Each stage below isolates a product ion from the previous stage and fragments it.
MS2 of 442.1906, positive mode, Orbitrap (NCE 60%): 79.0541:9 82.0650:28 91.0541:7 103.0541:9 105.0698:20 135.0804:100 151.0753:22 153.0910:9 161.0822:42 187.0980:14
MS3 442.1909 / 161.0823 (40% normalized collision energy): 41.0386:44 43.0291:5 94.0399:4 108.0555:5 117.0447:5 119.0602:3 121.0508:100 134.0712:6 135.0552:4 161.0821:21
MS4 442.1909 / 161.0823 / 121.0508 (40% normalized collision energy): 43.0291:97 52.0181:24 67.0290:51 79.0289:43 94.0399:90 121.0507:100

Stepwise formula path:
C22H28N5O3S+, minus C14H19NO3S gives C8H9N4+, minus C3H4 gives C5H5N4+
{"adduct": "[M+H]+", "formula": "C22H27N5O3S", "smiles": "COc1cc(C)c(S(=O)(=O)N2CCC(c3nnc4ccc(C5CC5)nn34)CC2)cc1C"}
